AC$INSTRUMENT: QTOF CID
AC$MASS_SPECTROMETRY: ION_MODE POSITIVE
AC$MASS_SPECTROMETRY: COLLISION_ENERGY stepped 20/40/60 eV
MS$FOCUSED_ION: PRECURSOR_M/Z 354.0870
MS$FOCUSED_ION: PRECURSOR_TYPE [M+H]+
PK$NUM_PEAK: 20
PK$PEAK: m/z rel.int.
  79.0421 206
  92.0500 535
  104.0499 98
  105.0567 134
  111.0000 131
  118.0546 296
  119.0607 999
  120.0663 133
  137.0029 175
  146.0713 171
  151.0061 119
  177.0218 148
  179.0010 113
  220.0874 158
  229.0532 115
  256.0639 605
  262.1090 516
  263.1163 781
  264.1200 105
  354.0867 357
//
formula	C16H12ClN7O
groups	benzene ring; pyridine; aryl chloride
smiles	Clc1ccc(-c2noc(Cn3nnnc3Cc3ccccn3)n2)cc1
